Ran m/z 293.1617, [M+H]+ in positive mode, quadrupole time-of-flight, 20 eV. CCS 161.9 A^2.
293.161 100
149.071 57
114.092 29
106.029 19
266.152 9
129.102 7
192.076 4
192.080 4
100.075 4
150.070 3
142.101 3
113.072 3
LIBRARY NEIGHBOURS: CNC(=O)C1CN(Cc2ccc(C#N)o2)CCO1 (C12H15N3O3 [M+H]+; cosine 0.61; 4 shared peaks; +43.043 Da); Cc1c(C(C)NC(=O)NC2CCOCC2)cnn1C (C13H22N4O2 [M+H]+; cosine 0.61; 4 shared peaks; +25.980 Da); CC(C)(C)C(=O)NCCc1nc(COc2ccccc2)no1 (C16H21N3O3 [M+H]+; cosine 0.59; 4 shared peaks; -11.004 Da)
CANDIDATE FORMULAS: C12H25N2O4P (-2.6 ppm), C14H20N4O3 (+3.0 ppm), C13H25ClN2O3 (-3.2 ppm), C12H22F2N4S (+3.8 ppm), C14H23ClF2N2 (+9.0 ppm); 15 CHNOPSFCl formulas within 10 ppm
FORMULA: C14H20N4O3
SMILES: CN1CCOC(CN(CC(N)=O)Cc2ccc(C#N)o2)C1
NAME: 2-{[(5-cyanofuran-2-yl)methyl][(4-methylmorpholin-2-yl)methyl]amino}acetamide
